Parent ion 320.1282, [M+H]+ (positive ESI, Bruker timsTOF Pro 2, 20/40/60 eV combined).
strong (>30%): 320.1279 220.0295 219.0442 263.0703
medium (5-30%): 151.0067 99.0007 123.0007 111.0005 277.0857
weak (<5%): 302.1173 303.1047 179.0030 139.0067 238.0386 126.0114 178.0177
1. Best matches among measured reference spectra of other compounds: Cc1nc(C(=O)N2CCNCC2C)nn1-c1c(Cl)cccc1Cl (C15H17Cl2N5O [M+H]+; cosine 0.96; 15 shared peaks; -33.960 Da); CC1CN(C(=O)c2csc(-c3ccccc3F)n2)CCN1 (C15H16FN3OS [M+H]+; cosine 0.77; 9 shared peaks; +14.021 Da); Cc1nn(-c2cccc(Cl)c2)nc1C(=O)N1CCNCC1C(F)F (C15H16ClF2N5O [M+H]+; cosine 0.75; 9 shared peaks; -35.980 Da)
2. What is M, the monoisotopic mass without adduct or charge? 319.1200
3. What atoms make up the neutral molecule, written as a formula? C15H18ClN5O
4. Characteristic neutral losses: H3N (ammonia) to 303.1047; H2O (water) to 302.1173
5. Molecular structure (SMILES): Cc1nc(C(=O)N2CCNCC2C)nn1-c1ccccc1Cl
